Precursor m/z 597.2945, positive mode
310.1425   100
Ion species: [2M+Na]+. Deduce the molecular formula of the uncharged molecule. C17H21NO3. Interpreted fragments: 310.1425 C17H21NNaO3+. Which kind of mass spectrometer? Bruker timsTOF Pro 2. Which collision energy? 40 eV. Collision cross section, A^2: 227.9.
